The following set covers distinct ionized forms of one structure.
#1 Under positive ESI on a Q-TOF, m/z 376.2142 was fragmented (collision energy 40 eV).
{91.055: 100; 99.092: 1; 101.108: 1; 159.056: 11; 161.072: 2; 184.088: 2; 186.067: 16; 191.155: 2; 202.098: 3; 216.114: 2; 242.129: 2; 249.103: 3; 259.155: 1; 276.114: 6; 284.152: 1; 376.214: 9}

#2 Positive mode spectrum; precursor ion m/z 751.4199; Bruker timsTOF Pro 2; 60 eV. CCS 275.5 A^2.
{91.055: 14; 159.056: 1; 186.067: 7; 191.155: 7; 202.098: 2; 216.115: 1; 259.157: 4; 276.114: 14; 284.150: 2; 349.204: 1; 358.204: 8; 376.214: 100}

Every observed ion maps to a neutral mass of 375.2069 from 376.2142 as [M+H]+; 375.2063 from 751.4199 as [2M+H]+.
{"formula": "C22H25N5O", "fragments": "from the [M+H]+ precursor, 186.067 C10H8N3O+, 91.055 C7H7+", "smiles": "Cc1ccc(-n2cnnc2)c(C(=O)N2CCN(Cc3ccccc3)C(C)C2)c1"}
